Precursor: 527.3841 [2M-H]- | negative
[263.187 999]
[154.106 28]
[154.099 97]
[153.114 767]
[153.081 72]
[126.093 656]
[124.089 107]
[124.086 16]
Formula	C14H24N4O
Fragments	263.187 C14H23N4O-, 153.114 C7H13N4-, 126.093 C7H12NO-, 124.089 C6H10N3-
Smiles	CC(C)(C)c1nc(CNC(=O)CCC2CCC2)n[nH]1
Instrument	Bruker timsTOF Pro 2
Collision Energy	60 eV
Ccs	248.2
